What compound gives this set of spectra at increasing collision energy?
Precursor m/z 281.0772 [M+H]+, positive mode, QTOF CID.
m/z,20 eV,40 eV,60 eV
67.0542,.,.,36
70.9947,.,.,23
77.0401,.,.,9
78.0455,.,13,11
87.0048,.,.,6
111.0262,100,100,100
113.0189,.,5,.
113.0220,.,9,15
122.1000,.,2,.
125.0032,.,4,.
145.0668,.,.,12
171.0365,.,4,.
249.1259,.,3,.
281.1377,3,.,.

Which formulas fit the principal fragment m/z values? 111.0262 C6H7S+. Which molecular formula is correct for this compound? C13H16N2OS2. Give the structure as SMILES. Cc1ccsc1CNC(=O)NCc1sccc1C.
